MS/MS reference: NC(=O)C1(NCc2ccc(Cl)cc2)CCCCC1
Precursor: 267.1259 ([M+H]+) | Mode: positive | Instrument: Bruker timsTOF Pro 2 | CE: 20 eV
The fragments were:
109.0762 ... 0.06 C6H9N2+ / 125.0155 ... 0.42 C7H6Cl+ / 222.1050 ... 1.00 C13H17ClN+ / 267.1261 ... 0.11 C14H20ClN2O+
